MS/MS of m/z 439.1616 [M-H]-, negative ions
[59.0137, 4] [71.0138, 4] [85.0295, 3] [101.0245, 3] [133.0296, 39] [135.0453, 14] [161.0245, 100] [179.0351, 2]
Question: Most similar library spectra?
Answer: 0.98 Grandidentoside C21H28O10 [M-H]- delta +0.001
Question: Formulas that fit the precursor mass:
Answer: C18H28F4N4S2 (-0.6 ppm), C21H28O10 (+1.4 ppm), C27H30Cl2O (+3.4 ppm), C16H30Cl2N6O4 (-3.8 ppm), C10H30ClFN10O2S2 (+4.9 ppm); 111 CHNOPSFCl formulas within 5 ppm
Question: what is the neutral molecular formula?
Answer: C21H28O10
Question: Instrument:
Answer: Orbitrap ID-X
Question: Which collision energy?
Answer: NCE 60
